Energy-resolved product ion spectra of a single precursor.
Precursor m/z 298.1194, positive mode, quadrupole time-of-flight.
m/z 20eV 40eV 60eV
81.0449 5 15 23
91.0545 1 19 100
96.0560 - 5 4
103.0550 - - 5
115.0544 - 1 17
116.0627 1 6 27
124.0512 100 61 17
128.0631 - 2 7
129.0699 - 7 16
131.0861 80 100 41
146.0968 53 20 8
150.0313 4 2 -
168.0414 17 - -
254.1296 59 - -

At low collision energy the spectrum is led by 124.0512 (C5H6N3O+); at high energy, 91.0545 (C7H7+) takes over.
1. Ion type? [M+H]+
2. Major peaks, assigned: 254.1296 C15H16N3O+, 168.0414 C6H6N3O3+, 146.0968 C10H12N+, 131.0861 C10H11+, 129.0699 C10H9+, 124.0512 C5H6N3O+, 116.0627 C9H8+, 115.0544 C9H7+
3. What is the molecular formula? C16H15N3O3
4. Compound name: 3-[(1,2,3,4-tetrahydronaphthalen-1-yl)carbamoyl]pyrazine-2-carboxylic acid
5. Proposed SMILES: O=C(O)c1nccnc1C(=O)NC1CCCc2ccccc21
